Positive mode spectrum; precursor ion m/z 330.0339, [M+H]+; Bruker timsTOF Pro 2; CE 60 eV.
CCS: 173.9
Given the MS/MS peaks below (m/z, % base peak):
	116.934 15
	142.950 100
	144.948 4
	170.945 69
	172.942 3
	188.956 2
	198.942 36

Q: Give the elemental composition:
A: C13H16BrNO4
Q: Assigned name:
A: 3-{[3-bromo-5-(propan-2-yloxy)phenyl]formamido}propanoic acid
Q: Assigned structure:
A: C(=O)(O)CCNC(=O)c1cc(Br)cc(OC(C)C)c1
